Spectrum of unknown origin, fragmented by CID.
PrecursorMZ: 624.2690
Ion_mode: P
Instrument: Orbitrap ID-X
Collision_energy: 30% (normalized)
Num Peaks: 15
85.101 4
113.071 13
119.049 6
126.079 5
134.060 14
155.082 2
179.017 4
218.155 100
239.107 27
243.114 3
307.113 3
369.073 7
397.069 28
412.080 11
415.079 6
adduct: [M+H]+
neutral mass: 623.2600
precursor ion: C32H42N5O4S2+
formula: C32H41N5O4S2
rdbe: 15
class: Benzene and substituted derivatives / Toluenes
smiles: c1cc(C(=O)Nc2ncc(Sc3cc(C(=O)N4CCN(C(C)=O)CC4)c(OC)cc3C)s2)ccc1CNC(C)C(C)(C)C
